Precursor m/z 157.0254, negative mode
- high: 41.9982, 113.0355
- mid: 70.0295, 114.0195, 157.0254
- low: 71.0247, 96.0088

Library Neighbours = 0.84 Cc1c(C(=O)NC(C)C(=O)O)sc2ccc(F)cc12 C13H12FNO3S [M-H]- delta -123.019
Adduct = [M-H]-
Neutral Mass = 158.0328
Candidate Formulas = C5H6N2O4 (-0.5 ppm), C3H8F2N2OS (+0.9 ppm)
Formula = C5H6N2O4
Fragments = 114.0195 C4H4NO3-, 113.0355 C4H5N2O2-, 71.0247 C2H3N2O-, 70.0295 C3H4NO-, 41.9982 CNO-
Neutral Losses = CHNO (isocyanic acid) to 114.0195; CO2 (carbon dioxide) to 113.0355
Smiles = O=C(O)C1CC(=O)NC(=O)N1
Name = L-Dihydroorotic acid
Reported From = Homo sapiens, Escherichia coli
Instrument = Orbitrap ID-X
Collision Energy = 20% (normalized)
